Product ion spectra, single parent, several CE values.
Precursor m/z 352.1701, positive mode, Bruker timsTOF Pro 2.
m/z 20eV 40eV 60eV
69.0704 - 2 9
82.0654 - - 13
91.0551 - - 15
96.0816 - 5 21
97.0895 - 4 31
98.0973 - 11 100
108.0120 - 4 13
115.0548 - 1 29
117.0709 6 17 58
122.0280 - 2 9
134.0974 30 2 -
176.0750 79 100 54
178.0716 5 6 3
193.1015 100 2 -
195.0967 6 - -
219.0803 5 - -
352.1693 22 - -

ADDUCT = [M+H]+
FORMULA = C17H25N3O3S
SMILES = CS(=O)(=O)N1CCC(CNC(=O)NC2Cc3ccccc3C2)CC1
